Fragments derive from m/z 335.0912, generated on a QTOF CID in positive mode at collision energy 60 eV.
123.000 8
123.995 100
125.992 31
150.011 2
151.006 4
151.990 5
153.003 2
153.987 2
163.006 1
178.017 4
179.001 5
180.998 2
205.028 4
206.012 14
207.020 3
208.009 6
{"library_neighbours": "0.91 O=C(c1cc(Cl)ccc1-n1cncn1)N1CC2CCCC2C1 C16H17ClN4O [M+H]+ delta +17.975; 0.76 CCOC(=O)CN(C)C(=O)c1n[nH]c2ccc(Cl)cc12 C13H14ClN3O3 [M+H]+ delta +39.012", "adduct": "[M+H]+", "formula": "C15H15ClN4O3", "fragments": "206.012 C9H5ClN3O+; 205.028 C9H6ClN4+; 151.990 C7H3ClNO+; 123.995 C6H3ClN+; 123.000 C7H4Cl+", "smiles": "C(=O)(OC)C1(CNC(=O)c2cc(Cl)ccc2-n2cncn2)CC1"}
